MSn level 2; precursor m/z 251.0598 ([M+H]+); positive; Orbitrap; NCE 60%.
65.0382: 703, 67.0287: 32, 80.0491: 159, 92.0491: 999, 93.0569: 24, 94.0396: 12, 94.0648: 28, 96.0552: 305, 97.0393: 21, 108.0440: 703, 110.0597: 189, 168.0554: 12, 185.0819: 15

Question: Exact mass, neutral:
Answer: 250.0524
Question: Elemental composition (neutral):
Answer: C10H10N4O2S
Question: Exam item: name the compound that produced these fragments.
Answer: sulfadiazine
Question: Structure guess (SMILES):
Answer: Nc1ccc(S(=O)(=O)Nc2ncccn2)cc1
